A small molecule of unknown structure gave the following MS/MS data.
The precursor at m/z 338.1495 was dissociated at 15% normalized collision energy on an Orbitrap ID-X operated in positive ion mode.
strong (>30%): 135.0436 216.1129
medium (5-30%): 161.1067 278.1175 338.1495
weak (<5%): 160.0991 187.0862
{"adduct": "[M+H]+", "formula": "C19H19N3O3", "smiles": "CCn1cc(NC(=O)NCc2ccc3c(c2)OCO3)c2ccccc21"}
